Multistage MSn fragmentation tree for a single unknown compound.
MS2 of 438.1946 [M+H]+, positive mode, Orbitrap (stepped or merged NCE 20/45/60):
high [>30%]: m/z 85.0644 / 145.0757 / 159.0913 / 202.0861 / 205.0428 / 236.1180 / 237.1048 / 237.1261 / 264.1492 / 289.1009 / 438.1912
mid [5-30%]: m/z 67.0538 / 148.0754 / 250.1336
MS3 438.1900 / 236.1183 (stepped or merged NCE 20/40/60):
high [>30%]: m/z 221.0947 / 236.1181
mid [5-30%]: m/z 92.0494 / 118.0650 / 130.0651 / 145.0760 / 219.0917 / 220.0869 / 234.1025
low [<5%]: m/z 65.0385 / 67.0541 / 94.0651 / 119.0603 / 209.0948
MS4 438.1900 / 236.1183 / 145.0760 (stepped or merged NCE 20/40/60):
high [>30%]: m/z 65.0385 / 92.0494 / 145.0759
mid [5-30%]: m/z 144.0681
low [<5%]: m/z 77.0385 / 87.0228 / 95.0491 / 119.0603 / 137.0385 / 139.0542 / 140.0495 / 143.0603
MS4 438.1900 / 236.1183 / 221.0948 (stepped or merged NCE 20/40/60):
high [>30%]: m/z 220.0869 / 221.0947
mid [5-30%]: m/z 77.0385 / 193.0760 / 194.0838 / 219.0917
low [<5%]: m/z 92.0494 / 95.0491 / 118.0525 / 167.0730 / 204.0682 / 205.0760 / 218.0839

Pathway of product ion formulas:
C23H28N5O2S+, minus C8H14N2O2S gives C15H14N3+, minus C6H5N gives C9H9N2+
C23H28N5O2S+, minus C8H14N2O2S gives C15H14N3+, minus CH3 gives C14H11N3+
What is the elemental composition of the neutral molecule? C23H27N5O2S
What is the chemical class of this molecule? Sulfanilides
So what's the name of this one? 1-ETHYL-N-{3-[2-(1-PROPYL-1H-1,3-BENZODIAZOL-2-YL)ETHYL]PHENYL}-1H-PYRAZOLE-4-SULFONAMIDE
2D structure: c1ccc(CCc2nc3ccccc3n2CCC)cc1NS(=O)(=O)c1cnn(CC)c1
